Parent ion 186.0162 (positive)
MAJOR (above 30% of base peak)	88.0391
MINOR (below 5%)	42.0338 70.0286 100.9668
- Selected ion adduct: [M+H]+
- Identify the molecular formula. C3H8NO6P
- For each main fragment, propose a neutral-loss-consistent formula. 88.0391 C3H6NO2+; 42.0338 C2H4N+
- NPClassifier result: Amino acids and Peptides; Small peptides
- Contained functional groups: carboxylic acid; primary amine; phosphate
- Structure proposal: NC(COP(=O)(O)O)C(=O)O
- Annotated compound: dl-O-Phosphoserine
- Which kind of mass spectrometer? Orbitrap ID-X
- CE: NCE 20
